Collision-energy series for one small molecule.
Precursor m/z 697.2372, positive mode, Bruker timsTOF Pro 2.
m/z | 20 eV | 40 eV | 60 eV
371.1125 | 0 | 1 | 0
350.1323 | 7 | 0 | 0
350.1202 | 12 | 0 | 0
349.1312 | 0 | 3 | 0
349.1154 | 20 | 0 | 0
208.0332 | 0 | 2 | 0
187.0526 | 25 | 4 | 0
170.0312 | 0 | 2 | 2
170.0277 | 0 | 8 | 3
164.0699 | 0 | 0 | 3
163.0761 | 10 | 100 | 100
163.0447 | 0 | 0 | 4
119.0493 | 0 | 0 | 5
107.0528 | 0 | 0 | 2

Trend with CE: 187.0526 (C7H11N2O2S+) dominant early, 163.0761 (C10H11O2+) dominant late.
adduct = [2M+H]+
formula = C17H20N2O4S
smiles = Cc1csc(=O)n1CCC(=O)NC(C)c1ccc2c(c1)OCCO2
